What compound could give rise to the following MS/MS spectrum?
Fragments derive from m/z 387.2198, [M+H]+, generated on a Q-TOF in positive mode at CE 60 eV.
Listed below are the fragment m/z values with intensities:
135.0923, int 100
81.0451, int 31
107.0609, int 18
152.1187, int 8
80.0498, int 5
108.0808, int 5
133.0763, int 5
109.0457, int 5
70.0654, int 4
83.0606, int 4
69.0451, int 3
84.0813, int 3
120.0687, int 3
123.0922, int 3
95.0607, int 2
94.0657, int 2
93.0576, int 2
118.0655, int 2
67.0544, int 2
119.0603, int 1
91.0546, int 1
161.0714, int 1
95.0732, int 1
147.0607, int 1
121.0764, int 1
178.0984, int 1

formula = C21H27FN4O2
name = N-{[4-(4-fluorophenyl)oxan-4-yl]methyl}-2-(1H-pyrazol-3-yl)piperidine-1-carboxamide
smiles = N(CC1(c2ccc(F)cc2)CCOCC1)C(=O)N1CCCCC1c1cc[nH]n1
